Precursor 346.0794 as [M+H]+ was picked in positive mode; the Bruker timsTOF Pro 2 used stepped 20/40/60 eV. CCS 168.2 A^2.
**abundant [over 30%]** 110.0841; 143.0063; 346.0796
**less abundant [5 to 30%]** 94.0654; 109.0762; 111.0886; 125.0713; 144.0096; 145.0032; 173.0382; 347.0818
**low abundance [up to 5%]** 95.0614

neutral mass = 345.0714
precursor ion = C14H18ClFN3O2S+
fragments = 173.0382 C6H9N2O2S+; 143.0063 C7H5ClF+; 110.0841 C6H10N2+; 109.0762 C6H9N2+; 94.0654 C6H8N+
formula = C14H17ClFN3O2S
rdbe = 7
groups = sulfonamide, benzene ring, pyrazole, aryl fluoride, aryl chloride
smiles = Cc1nn(C)c(C)c1S(=O)(=O)N(C)Cc1ccc(F)cc1Cl
